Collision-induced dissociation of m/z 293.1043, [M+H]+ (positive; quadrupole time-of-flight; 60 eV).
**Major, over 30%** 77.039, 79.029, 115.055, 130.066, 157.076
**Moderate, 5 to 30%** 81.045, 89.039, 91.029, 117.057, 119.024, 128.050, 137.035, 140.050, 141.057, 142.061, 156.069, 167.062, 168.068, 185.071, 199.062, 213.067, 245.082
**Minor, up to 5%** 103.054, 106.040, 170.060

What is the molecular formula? C16H12N4O2. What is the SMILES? O=C(Nc1cccnc1Oc1ccccc1)c1cnccn1. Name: N-(2-phenoxypyridin-3-yl)pyrazine-2-carboxamide.
